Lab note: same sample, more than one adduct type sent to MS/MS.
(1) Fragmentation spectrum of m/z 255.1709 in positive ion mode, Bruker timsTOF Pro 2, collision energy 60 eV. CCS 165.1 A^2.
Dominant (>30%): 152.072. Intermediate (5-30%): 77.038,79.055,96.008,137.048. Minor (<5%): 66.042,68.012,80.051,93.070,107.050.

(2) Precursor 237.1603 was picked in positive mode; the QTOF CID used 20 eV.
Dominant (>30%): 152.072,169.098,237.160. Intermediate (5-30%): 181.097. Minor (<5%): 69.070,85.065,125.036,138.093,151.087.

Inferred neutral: 254.1636 from 255.1709 as [M+H]+; 254.1636 from 237.1603 as [M+H-H2O]+
FORMULA	C13H22N2O3
FRAGMENTS	from the [M+H-H2O]+ precursor, 181.097 C9H13N2O2+; 169.098 C8H13N2O2+; 152.072 C8H10NO2+; 125.036 C5H5N2O2+; 69.070 C5H9+
NAME	5-tert-butyl-N-(3-hydroxy-2,2-dimethylpropyl)-1,2-oxazole-3-carboxamide
SMILES	CC(C)(CO)CNC(=O)c1cc(C(C)(C)C)on1
